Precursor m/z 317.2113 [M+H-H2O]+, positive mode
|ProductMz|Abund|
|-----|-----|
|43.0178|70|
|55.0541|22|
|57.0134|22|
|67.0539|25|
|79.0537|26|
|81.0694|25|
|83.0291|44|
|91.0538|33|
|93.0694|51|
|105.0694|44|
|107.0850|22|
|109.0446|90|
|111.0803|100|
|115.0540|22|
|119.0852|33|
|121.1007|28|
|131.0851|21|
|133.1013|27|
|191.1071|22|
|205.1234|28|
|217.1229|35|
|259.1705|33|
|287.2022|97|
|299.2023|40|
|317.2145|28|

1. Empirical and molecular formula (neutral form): C20H30O4
2. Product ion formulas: 287.2022 C19H27O2+; 111.0803 C7H11O+; 43.0178 C2H3O+
3. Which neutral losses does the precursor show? CH2O (formaldehyde) to 287.2022
4. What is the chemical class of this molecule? Prenol lipids
5. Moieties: lactone; alcohol
6. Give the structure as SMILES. CC1=C(CCC2=CCOC2=O)C2(C)CCC(O)C(C)(CO)C2CC1
7. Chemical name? Deoxyandrographolide
8. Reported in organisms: Andrographis paniculata
9. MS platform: Orbitrap ID-X, MSn scans merged into one pseudo-MS2
10. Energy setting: merged NCE 20/30/40/60
